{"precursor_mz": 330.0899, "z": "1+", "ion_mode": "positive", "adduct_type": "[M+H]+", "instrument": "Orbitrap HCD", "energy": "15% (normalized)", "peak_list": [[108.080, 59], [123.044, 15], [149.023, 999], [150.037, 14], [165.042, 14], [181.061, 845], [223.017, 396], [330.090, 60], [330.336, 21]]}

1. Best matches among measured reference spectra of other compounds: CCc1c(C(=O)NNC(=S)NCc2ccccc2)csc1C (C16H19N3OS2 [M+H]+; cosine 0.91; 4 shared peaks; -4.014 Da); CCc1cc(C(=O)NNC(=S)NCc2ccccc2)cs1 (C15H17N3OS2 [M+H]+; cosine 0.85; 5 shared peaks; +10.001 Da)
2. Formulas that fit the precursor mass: C16H15N3O3S (-2.4 ppm), C11H18F2NO6P (-4.1 ppm), C9H21ClN5O2PS (-4.8 ppm); 37 CHNOPSFCl formulas within 5 ppm
3. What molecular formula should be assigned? C16H15N3O3S
4. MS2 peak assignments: 223.017 C9H7N2O3S+, 181.061 C8H9N2O3+, 149.023 C8H5O3+, 108.080 C7H10N+
5. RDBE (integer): 11
6. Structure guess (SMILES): Cc1cccc(NC(=S)NNC(=O)c2ccc3c(c2)OCO3)c1
